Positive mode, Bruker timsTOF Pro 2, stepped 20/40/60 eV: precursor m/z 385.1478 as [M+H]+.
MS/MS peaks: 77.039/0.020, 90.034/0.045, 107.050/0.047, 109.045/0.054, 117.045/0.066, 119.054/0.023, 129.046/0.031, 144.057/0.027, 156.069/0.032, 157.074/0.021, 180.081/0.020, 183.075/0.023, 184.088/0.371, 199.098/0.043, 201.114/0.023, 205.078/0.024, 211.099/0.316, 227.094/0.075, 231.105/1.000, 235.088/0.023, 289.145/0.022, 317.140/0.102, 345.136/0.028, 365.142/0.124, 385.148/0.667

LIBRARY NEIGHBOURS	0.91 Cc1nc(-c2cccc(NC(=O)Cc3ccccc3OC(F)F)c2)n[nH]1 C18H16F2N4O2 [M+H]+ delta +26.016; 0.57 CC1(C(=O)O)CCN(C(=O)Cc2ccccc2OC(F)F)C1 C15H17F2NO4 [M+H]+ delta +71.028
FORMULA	C20H18F2N4O2
RDBE	13
NAME	N-[3-(3-cyclopropyl-1H-1,2,4-triazol-5-yl)phenyl]-2-[2-(difluoromethoxy)phenyl]acetamide
SMILES	O=C(Cc1ccccc1OC(F)F)Nc1cccc(-c2nc(C3CC3)n[nH]2)c1
